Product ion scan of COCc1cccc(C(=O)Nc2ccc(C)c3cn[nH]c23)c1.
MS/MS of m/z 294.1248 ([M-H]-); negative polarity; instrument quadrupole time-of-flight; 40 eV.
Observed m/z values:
{294.1251, 6} {276.1145, 2} {263.1068, 7} {245.0965, 11} {172.0519, 100} {171.0441, 11} {145.0404, 3} {144.0566, 6} {129.0462, 4} {117.0454, 3}
